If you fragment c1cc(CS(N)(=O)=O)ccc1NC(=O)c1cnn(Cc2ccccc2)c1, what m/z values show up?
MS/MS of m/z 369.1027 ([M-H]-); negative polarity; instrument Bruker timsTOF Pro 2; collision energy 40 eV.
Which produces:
mz,intensity,formula
61.970,6,NOS-
63.963,10,O2S-
78.974,100,HNO2S-
79.982,67,H2NO2S-
